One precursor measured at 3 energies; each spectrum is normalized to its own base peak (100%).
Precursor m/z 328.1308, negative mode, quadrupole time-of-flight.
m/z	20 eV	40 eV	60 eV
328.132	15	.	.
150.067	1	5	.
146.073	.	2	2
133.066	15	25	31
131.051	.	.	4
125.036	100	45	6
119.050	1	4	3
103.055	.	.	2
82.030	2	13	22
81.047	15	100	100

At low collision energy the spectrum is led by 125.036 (C5H5N2O2-); at high energy, 81.047 (C4H5N2-) takes over.
Q: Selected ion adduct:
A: [M-H]-
Q: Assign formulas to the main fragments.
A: 133.066 C9H9O-, 125.036 C5H5N2O2-, 82.030 C4H4NO-, 81.047 C4H5N2-
Q: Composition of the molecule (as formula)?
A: C17H19N3O4
Q: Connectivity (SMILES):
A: Cn1ncc(C(=O)O)c1C(=O)N1CCOC(C)(c2ccccc2)C1
